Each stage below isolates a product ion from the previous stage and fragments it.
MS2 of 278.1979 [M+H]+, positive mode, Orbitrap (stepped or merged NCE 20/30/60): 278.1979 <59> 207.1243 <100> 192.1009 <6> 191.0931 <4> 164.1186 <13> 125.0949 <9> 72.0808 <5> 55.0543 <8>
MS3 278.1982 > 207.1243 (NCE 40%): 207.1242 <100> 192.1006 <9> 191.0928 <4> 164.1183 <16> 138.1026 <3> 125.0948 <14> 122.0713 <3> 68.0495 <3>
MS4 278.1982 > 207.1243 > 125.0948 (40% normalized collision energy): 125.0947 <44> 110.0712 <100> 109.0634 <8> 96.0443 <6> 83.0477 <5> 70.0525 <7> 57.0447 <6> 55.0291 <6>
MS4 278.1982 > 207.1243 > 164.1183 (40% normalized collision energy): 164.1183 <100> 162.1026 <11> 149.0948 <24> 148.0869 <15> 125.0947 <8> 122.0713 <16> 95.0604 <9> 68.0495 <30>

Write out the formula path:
C14H24N5O+ -(C4H9N)-> C10H15N4O+ -(C4H4NO)-> C6H11N3+
C14H24N5O+ -(C4H9N)-> C10H15N4O+ -(CHNO)-> C9H14N3+
Question: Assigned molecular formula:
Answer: C14H23N5O
Question: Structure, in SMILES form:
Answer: c12nnc(C(C)C)n1CC(NC(=O)N1CCCC1)CC2
